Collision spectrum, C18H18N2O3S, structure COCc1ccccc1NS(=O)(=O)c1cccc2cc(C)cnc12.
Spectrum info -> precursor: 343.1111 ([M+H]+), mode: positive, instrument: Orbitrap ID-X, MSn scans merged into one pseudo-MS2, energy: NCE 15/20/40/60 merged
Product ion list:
ProductMz,abundance,Annotation
115.0543,15,
142.0652,20,C10H8N+
230.0967,11,
231.0920,19,
231.1044,35,
232.0998,15,
244.0997,8,
245.1076,46,
246.1154,9,
247.1232,100,
311.0852,74,C17H15N2O2S+
343.1112,8,C18H19N2O3S+
